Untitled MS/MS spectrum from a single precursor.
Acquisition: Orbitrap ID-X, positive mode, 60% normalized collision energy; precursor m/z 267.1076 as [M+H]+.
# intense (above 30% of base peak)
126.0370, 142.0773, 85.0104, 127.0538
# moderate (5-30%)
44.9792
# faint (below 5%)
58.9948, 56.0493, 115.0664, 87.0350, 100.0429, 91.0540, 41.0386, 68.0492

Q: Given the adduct [M+H]+, what is the neutral mass? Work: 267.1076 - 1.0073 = 266.1003 Da.
Within 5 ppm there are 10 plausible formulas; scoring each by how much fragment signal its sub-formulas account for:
C12H15FN4S +0.7 ppm, 100%
C9H16F2N4OS -3.6 ppm, 100%
C11H14N4O4 -4.4 ppm, 41%
C9H13F3N4O2 +4.7 ppm, 42%
Result: C12H15FN4S (+0.7 ppm, RDBE 7). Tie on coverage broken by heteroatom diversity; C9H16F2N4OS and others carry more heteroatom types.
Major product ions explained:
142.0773 C6H9FN3+, loss of C6H7NS
126.0370 C6H8NS+, loss of C6H8FN3
The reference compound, CCc1ncnc(NCc2sc(C)nc2C)c1F, has the formula C12H15FN4S.
